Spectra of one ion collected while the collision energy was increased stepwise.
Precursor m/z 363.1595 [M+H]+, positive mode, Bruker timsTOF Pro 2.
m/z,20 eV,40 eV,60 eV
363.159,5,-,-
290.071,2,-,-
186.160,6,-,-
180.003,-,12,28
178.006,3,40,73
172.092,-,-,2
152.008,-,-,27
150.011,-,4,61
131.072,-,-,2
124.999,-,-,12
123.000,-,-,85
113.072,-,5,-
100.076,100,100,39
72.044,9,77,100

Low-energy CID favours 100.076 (C5H10NO+), whereas high-energy CID favours 72.044 (C3H6NO+).
1. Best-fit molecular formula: C18H23ClN4O2
2. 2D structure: CCN(CC)C(=O)N1CCN(C(=O)c2cc3cc(Cl)ccc3[nH]2)CC1
3. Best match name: 4-(5-chloro-1H-indole-2-carbonyl)-N,N-diethylpiperazine-1-carboxamide
